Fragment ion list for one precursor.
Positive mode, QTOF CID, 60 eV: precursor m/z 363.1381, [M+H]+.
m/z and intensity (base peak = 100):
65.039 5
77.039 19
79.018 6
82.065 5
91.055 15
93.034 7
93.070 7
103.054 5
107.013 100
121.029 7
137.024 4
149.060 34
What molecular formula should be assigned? C18H22N2O4S. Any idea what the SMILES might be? O=S(=O)(c1ccc2c(c1)OCCCO2)N1CCC(n2cccc2)CC1. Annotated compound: 1-(3,4-dihydro-2H-1,5-benzodioxepine-7-sulfonyl)-4-(1H-pyrrol-1-yl)piperidine.
